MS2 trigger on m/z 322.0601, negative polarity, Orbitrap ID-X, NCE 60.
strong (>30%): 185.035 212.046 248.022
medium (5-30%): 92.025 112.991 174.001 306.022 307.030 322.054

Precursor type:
[M-H]-
Possible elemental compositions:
C14H14ClN3O4 (+0.3 ppm), C9H19F2NO5S2 (+0.3 ppm), C13H6FN9O (-1.7 ppm), C10H18ClF3NO3P (+2.7 ppm), C10H12F3N5O2S (+3.1 ppm); 39 CHNOPSFCl formulas within 5 ppm
Q: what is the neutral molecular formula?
C14H14ClN3O4
RDBE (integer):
9
Which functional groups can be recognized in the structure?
carboxylic acid, methoxy, benzene ring, aryl chloride
Putative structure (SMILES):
C(=O)(O)c1ncc(Cl)nc1NCc1ccc(OC)cc1OC
